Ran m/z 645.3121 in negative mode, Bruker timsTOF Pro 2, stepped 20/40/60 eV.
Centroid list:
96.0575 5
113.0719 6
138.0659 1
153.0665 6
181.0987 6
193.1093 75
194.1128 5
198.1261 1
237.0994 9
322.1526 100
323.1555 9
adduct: [2M-H]-
formula: C14H21N5O4
precursor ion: C28H41N10O8-
smiles: CC(C)NC(=O)N1CCCC1C(=O)Nc1ccn(CC(=O)O)n1
